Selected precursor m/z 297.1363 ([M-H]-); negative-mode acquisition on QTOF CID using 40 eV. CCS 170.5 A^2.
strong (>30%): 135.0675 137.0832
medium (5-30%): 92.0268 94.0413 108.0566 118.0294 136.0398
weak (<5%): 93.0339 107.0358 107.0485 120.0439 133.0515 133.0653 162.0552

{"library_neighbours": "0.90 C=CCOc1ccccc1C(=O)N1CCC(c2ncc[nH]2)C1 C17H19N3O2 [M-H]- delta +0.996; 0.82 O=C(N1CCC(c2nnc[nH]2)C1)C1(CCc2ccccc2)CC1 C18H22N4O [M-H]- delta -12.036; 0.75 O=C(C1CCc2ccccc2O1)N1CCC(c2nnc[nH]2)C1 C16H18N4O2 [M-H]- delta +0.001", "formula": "C16H18N4O2", "fragments": "137.0832 C6H9N4-, 136.0398 C7H6NO2-, 135.0675 C6H7N4-, 108.0566 C5H6N3-, 94.0413 C4H4N3-", "groups": "amide, benzene ring, pyrrolidine", "smiles": "C=CCOc1ccccc1C(=O)N1CCC(c2nnc[nH]2)C1"}
